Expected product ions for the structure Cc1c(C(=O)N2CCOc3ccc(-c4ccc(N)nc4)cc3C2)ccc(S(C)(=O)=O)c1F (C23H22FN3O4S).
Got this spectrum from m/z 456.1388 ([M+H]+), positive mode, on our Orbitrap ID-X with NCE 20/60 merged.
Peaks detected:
strong (>30%): 199.0867
medium (5-30%): 153.0346 215.0177 240.1136 456.1389
weak (<5%): 137.0397 160.0633 171.0918 184.0997 200.0944 226.0979 376.1467
